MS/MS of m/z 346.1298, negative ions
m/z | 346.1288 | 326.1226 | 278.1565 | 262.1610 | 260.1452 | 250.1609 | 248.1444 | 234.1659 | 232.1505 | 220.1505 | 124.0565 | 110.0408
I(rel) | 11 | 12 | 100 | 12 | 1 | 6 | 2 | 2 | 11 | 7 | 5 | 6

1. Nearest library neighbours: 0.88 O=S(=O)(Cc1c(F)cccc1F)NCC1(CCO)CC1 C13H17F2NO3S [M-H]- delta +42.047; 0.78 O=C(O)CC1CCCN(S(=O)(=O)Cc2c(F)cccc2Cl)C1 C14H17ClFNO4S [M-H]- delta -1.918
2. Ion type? [M-H]-
3. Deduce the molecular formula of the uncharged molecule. C16H23F2NO3S
4. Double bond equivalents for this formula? 5
5. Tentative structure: O=S(=O)(Cc1c(F)cccc1F)NCC1(CCO)CCCCC1
6. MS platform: Bruker timsTOF Pro 2
7. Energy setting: stepped 20/40/60 eV
8. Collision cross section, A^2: 177.3
